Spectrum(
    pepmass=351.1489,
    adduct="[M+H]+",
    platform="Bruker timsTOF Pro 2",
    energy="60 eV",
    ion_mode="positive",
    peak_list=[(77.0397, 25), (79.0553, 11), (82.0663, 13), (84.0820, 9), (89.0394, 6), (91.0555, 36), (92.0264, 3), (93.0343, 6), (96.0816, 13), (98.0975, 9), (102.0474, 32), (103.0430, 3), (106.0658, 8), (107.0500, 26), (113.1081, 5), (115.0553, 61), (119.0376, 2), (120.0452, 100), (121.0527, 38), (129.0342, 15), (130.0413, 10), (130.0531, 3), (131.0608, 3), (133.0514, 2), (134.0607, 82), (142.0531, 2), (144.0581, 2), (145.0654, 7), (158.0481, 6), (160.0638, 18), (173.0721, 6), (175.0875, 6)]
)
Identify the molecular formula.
C16H22N4O3S
Structure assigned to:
1-(2-methoxyphenyl)-N-[(piperidin-3-yl)methyl]-1H-pyrazole-4-sulfonamide
Structure, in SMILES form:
c1nn(-c2ccccc2OC)cc1S(=O)(=O)NCC1CCCNC1
